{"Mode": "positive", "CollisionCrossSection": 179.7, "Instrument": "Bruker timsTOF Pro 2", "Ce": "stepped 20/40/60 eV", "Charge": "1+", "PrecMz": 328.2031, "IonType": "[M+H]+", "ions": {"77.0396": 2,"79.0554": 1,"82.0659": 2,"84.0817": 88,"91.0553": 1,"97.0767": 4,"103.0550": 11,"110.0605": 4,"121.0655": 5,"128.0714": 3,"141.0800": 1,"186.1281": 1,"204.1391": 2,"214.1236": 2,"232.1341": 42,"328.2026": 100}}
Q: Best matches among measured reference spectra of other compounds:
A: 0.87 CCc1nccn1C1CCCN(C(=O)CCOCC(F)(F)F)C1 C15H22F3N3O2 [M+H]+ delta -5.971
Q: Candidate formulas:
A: C9H26FN9OS (-2.1 ppm), C19H25N3O2 (+3.5 ppm), C9H23F2N9O2 (+4.7 ppm); 26 CHNOPSFCl formulas within 10 ppm
Q: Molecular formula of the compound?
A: C19H25N3O2
Q: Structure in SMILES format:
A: CCc1nccn1C1CCCN(C(=O)C(O)Cc2ccccc2)C1
